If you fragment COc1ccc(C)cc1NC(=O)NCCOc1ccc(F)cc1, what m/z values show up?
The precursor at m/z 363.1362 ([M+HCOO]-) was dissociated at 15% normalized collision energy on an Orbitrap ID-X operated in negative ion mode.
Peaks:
peaks <- data.frame(mz = c(44.9977, 111.0245, 317.1296, 61.9877, 136.0760),
  intensity = c(100, 38, 8, 6, 4))
